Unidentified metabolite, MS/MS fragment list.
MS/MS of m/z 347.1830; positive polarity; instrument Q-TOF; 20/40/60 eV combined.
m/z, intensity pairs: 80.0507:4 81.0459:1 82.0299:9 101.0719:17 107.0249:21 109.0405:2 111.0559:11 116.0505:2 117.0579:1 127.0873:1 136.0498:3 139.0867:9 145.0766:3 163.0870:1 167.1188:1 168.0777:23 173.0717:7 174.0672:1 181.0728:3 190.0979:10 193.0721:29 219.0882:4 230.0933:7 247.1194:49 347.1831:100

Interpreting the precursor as [M+H]+ gives M = 347.1830 - 1.0073, i.e. 346.1757 Da.
48 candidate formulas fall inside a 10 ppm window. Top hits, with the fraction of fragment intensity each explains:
C16H22N6O3 +1.1 ppm, 100%
C14H24F2N6S +1.7 ppm, 92%
C11H23ClN10O +3.6 ppm, 89%
C10H23N10O2P +4.1 ppm, 94%
Fragment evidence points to C16H22N6O3; deviation +1.1 ppm, 9 rings plus double bonds.
Taking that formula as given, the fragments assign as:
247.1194 C12H15N4O2+, loss of C4H8N2O
193.0721 C8H9N4O2+, loss of C8H14N2O
168.0777 C7H10N3O2+, loss of C9H13N3O
107.0249 C5H3N2O+, loss of C11H20N4O2
101.0719 C4H9N2O+, loss of C12H14N4O2
Parts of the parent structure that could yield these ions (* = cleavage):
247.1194 *C1CCN(c2c(C#N)c(=O)n(C)c(=O)n2C)CC1
101.0719 *N1CCN(C)C1=O
In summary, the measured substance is CN1CCN(C2CCN(c3c(C#N)c(=O)n(C)c(=O)n3C)CC2)C1=O, of composition C16H22N6O3.
